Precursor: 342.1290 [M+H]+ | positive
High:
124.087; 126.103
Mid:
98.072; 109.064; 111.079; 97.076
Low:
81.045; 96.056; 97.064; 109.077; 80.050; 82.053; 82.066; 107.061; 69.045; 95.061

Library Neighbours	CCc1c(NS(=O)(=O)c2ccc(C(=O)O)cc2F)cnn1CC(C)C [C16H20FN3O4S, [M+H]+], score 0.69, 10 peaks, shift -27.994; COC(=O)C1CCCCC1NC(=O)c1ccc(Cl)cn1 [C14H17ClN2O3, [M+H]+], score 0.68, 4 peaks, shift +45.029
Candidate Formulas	C15H20FN3O3S (+2.3 ppm), C12H18F3N3O5 (+5.5 ppm), C15H15N7O3 (-5.6 ppm), C9H20ClF4N5O2 (-7.2 ppm), C14H28ClNO2S2 (-9.6 ppm); 64 CHNOPSFCl formulas within 10 ppm
Formula	C15H20FN3O3S
Fragments	126.103 C6H12N3+, 124.087 C6H10N3+, 98.072 C4H8N3+
Groups	sulfonamide; benzene ring; pyrazole; aryl fluoride
Name	N-(3-ethyl-1-methyl-1H-pyrazol-5-yl)-5-fluoro-2-(propan-2-yloxy)benzene-1-sulfonamide
Smiles	CCc1cc(NS(=O)(=O)c2cc(F)ccc2OC(C)C)n(C)n1
Instrument	Bruker timsTOF Pro 2
Collision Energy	60 eV
Ccs	176.7
